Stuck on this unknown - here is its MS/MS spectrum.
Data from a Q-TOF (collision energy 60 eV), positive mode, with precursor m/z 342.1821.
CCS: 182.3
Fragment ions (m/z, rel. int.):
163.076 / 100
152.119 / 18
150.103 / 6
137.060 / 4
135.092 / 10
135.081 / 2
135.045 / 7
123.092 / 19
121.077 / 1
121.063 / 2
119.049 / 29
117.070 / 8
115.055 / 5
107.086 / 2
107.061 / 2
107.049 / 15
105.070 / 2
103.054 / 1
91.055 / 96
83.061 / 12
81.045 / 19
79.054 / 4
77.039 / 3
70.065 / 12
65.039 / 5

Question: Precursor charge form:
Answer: [M+H]+
Question: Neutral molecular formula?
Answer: C19H23N3O3
Question: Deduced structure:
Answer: CC(C(=O)N1CCCC(c2ccn[nH]2)C1)c1ccc2c(c1)OCCO2
